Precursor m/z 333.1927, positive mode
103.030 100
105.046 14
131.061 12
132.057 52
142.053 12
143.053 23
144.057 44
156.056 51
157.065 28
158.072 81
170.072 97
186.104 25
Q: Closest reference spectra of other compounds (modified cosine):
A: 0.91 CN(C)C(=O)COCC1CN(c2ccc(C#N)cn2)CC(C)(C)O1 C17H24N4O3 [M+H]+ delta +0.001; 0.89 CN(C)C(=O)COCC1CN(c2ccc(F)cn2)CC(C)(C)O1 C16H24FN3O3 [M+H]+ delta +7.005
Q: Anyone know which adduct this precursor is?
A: [M+H]+
Q: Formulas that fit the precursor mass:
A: C17H24N4O3 (+1.8 ppm), C14H28ClF3N2O (+3.6 ppm), C16H29ClN2O3 (-3.8 ppm), C12H22F2N8O (-9.2 ppm); 26 CHNOPSFCl formulas within 10 ppm
Q: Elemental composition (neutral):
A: C17H24N4O3
Q: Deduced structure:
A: O(CC(=O)N(C)C)CC1CN(c2cc(C#N)ccn2)CC(C)(C)O1
Q: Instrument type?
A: Bruker timsTOF Pro 2
Q: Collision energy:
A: 60 eV
Q: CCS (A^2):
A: 180.1
